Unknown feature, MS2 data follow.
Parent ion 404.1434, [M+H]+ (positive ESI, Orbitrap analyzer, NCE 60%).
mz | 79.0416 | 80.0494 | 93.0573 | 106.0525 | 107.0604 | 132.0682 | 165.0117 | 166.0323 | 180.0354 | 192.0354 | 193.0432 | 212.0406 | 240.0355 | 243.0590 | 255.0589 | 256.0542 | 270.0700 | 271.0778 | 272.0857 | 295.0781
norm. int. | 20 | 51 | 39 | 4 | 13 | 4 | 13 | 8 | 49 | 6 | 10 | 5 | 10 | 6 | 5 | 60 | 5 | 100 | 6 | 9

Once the [M+H]+ adduct is accounted for, M = 404.1434 - 1.0073 = 403.1361 Da.
Searched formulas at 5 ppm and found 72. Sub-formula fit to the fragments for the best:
C20H22FN3O3S -1.2 ppm, 100%
C23H21N3O2S +1.7 ppm, 100%
C15H17N9O5 +2.1 ppm, 97%
Equal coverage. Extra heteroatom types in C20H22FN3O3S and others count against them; C23H21N3O2S stands (+1.7 ppm, RDBE 15).
Peak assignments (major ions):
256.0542 C13H10N3OS+, loss of C10H12O
240.0355 C13H8N2OS+, loss of C10H14NO
193.0432 C9H9N2OS+, loss of C14H13NO
180.0354 C8H8N2OS+, loss of C15H14NO
166.0323 C8H8NOS+, loss of C15H14N2O
107.0604 C6H7N2+, loss of C17H15NO2S
93.0573 C6H7N+, loss of C17H15N2O2S
80.0494 C5H6N+, loss of C18H16N2O2S
79.0416 C5H5N+, loss of C18H17N2O2S
Substructure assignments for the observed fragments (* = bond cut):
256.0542 *Oc1ccc2nc(N(*)Cc3ccncc3)sc2c1
193.0432 *CN(*)c1nc2ccc(OC)cc2s1
180.0354 *N(*)c1nc2ccc(OC)cc2s1
166.0323 *c1nc2ccc(OC)cc2s1
Final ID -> COc1ccc2nc(N(Cc3ccncc3)C(=O)CCc3ccccc3)sc2c1 | C23H21N3O2S
